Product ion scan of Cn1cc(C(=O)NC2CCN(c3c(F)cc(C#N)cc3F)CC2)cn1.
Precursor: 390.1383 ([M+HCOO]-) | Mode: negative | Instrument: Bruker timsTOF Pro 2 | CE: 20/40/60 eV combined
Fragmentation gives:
81.045 = 3 / 96.045 = 2 / 138.016 = 5 / 160.032 = 4 / 216.093 = 72 / 217.101 = 3 / 304.115 = 5 / 304.118 = 5 / 344.132 = 100
